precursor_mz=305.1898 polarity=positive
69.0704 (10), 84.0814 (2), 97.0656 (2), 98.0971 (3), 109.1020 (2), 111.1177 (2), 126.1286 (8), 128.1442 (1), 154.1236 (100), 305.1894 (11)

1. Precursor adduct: [M+H]+
2. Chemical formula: C14H28N2O3S
3. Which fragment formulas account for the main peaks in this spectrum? 154.1236 C9H16NO+, 126.1286 C8H16N+, 69.0704 C5H9+
4. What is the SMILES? C(C)S(=O)(=O)CC(C)NC(=O)N1CC(C)CCCC1C
5. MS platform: Bruker timsTOF Pro 2
6. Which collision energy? 20/40/60 eV combined
7. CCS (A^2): 169.3
